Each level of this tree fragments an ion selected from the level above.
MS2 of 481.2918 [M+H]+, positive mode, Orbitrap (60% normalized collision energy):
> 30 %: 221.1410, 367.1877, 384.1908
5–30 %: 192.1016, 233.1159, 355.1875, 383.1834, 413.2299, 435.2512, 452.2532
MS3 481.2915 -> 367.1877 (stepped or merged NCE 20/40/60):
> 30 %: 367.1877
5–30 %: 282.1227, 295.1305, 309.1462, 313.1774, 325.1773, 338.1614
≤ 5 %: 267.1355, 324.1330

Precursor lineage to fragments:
C26H37N6O3+ -(C7H14O)-> C19H23N6O2+
1. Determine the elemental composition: C26H36N6O3
2. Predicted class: Phenylpiperidines
3. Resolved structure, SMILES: CCOc1cc(N2CCC(O)CC2)ccc1Nc1ncc2c(n1)N(C1CCCC1)CCC(=O)N2C
4. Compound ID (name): Mps1-IN-2
